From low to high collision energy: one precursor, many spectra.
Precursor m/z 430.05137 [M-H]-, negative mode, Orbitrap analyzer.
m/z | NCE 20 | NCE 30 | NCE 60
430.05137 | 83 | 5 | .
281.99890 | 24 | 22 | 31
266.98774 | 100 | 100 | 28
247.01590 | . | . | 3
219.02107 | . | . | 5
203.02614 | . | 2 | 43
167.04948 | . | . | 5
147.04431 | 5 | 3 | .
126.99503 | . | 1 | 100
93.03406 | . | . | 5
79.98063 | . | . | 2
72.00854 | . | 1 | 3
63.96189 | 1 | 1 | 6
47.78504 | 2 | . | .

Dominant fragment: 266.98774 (C12H8ClO3S-) at low energy, 126.99503 (C6H4ClO-) at high energy.
Question: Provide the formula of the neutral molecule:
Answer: C21H18ClNO5S
Question: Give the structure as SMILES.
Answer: O=C(O)C(Cc1ccccc1)NS(=O)(=O)c1ccc(Oc2ccccc2Cl)cc1
